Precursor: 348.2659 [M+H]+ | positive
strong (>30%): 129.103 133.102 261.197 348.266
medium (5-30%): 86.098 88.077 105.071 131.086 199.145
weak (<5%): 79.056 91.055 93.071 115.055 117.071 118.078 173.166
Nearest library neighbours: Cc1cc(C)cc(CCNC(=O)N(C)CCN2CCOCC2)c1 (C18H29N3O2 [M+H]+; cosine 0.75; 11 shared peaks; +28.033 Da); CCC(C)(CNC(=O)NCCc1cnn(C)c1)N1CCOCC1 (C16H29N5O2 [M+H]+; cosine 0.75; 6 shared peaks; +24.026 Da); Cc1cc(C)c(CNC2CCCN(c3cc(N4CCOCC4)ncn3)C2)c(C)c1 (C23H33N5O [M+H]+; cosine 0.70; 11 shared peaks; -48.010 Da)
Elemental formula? C20H33N3O2
Main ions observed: 261.197 C16H25N2O+; 133.102 C10H13+; 129.103 C6H13N2O+
What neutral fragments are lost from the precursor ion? C4H9NO (morpholine) to 261.197
Canonical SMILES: CCC(C)(CNC(=O)NC(C)c1cc(C)ccc1C)N1CCOCC1
Instrument: Bruker timsTOF Pro 2
Collision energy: stepped 20/40/60 eV
